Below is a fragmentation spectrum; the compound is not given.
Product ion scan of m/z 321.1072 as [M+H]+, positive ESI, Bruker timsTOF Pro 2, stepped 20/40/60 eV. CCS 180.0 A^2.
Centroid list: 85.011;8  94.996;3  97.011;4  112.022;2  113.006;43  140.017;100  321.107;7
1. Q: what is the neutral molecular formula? C16H17FN2O2S
2. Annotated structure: NC(=O)c1csc(CN2CCOC(c3cccc(F)c3)C2)c1
3. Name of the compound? 5-{[2-(3-fluorophenyl)morpholin-4-yl]methyl}thiophene-3-carboxamide
